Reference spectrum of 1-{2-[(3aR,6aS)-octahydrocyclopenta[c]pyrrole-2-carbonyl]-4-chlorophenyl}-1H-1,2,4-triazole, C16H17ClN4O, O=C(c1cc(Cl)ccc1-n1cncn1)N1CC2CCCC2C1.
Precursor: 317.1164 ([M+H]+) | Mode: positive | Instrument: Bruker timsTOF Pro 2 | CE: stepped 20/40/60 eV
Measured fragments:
- large (> 30 %): 206.0120 [C9H5ClN3O+], 123.9954 [C6H3ClN+]
- medium (5–30 %): 317.1173 [C16H18ClN4O+], 179.0009
- small (≤ 5 %): 151.9903 [C7H3ClNO+], 123.0001 [C7H4Cl+]
